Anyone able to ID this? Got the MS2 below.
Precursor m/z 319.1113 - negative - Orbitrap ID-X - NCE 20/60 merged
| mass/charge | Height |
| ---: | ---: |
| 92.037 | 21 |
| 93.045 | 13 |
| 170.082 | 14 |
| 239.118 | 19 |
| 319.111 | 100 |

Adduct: [M-H]-
Formula: C16H20N2O3S
Groups: methoxy; sulfonamide; benzene ring; pyridine
Smiles: COc1ccc(C(C)(C)C)cc1S(=O)(=O)Nc1cccnc1
Name: 5-tert-butyl-2-methoxy-N-pyridin-3-ylbenzenesulfonamide
